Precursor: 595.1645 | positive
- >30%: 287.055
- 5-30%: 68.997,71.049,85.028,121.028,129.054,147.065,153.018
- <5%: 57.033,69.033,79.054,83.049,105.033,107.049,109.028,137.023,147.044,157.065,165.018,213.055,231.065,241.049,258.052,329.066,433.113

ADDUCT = [M+H]+
CANDIDATE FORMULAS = C28H22F4N8OS (-0.2 ppm), C27H30O15 (-2.1 ppm), C21H34ClF2N2O11P (+2.6 ppm), C18H33Cl2FN8O7S (+3.1 ppm), C29H31Cl2F3N4S (-4.4 ppm); 453 CHNOPSFCl formulas within 5 ppm
FORMULA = C27H30O15
FRAGMENTS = 287.055 C15H11O6+, 153.018 C7H5O4+, 147.065 C6H11O4+, 129.054 C6H9O3+, 121.028 C7H5O2+, 85.028 C4H5O2+, 71.049 C4H7O+, 68.997 C3HO2+
CLASS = Flavonoids
NAME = Kaempferol-3-O-glucosyl(1-2)rhamnoside
SMILES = CC1OC(Oc2c(-c3ccc(O)cc3)oc3cc(O)cc(O)c3c2=O)C(OC2OC(CO)C(O)C(O)C2O)C(O)C1O
REPORTED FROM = Ginkgo biloba
INSTRUMENT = Orbitrap ID-X, MSn scans merged into one pseudo-MS2
COLLISION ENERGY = stepped or merged NCE 15/20/40/60
